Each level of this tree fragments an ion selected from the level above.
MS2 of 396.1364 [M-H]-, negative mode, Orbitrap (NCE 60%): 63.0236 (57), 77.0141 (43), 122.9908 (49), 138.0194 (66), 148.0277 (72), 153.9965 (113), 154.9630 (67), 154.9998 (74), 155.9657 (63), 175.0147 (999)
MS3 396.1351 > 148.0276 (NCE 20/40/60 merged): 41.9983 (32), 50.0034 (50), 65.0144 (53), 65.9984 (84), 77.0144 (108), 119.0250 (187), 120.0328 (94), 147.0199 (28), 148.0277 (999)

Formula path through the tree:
C21H19FN3O4- -(C14H15FNO2)-> C7H4N2O2-
{"formula": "C21H20FN3O4", "smiles": "O=C(Nc1ccc2[nH]c(=O)oc2c1)C(=O)N1CCC(Cc2ccc(F)cc2)CC1", "name": "Radiprodil"}
